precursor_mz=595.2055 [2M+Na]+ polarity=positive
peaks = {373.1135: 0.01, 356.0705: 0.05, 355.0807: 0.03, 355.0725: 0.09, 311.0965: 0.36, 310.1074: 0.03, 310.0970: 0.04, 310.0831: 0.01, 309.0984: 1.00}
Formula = C13H19ClN2O3
Precursor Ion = C26H38Cl2N4NaO6+
Instrument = Bruker timsTOF Pro 2
Collision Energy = 20 eV
Ccs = 222.3
